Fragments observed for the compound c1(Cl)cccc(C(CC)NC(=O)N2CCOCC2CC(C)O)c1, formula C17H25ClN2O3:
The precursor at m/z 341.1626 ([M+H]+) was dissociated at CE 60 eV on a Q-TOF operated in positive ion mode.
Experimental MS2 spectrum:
159.042   0.04 / 128.108   0.04 / 125.016   0.37 / 104.071   0.07 / 98.097   0.04 / 89.038   0.02 / 86.060   1.00 / 72.044   0.02 / 68.050   0.02
CCS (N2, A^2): 180.0
